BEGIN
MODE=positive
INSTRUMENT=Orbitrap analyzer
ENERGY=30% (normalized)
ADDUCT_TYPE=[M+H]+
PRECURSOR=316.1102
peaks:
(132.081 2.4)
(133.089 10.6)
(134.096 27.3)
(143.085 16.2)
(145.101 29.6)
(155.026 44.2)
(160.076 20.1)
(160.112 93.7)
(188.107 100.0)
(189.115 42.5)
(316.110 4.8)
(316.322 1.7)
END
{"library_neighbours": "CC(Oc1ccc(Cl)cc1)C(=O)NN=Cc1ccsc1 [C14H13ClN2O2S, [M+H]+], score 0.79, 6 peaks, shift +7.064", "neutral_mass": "315.1026", "candidate_formulas": "C10H20Cl2FN5O (+0.1 ppm), C9H20ClFN5O2P (+0.7 ppm), C18H18ClNO2 (+1.0 ppm), C15H19ClFNO3 (-2.6 ppm), C10H16F3N3O5 (-4.1 ppm); 23 CHNOPSFCl formulas within 5 ppm", "formula": "C18H18ClNO2", "fragments": "188.107 C12H14NO+, 160.112 C11H14N+, 155.026 C8H8ClO+", "smiles": "CC(Oc1ccccc1Cl)C(=O)Nc1ccc2c(c1)CCC2"}
